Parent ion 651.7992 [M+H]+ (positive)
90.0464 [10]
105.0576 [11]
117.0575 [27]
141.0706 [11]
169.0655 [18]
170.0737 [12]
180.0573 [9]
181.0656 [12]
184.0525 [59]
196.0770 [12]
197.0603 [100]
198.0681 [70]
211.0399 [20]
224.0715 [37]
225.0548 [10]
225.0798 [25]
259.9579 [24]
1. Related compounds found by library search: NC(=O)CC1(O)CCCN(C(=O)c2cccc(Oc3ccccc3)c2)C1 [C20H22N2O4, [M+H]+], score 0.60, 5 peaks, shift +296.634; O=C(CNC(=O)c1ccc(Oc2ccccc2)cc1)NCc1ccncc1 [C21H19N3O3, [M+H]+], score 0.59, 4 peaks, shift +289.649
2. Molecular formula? C15H12I3NO4
3. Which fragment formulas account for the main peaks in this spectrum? 259.9579 C8H7INO+
4. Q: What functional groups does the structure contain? carboxylic acid; phenol; primary amine; benzene ring
5. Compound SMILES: NC(Cc1cc(I)c(Oc2ccc(O)c(I)c2)c(I)c1)C(=O)O
6. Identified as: liothyronine
7. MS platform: Orbitrap ID-X
8. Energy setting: 60% (normalized)
